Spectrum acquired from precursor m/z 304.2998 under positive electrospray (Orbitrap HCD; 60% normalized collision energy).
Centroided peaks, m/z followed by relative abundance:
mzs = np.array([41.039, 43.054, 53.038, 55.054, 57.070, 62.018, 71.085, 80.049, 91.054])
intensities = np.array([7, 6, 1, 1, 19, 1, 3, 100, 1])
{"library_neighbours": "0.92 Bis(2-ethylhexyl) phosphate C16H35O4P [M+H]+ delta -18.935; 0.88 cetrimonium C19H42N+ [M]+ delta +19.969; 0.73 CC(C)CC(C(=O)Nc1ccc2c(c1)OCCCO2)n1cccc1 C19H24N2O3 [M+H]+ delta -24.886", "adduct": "[M]+", "formula": "C21H38N+", "fragments": "80.049 C5H6N+, 71.085 C5H11+, 57.070 C4H9+, 43.054 C3H7+, 41.039 C3H5+", "class": "Organoheterocyclic compounds > Pyridines and derivatives > Pyridinium derivatives", "name": "Cetylpyridinium", "smiles": "CCCCCCCCCCCCCCCC[n+]1ccccc1"}
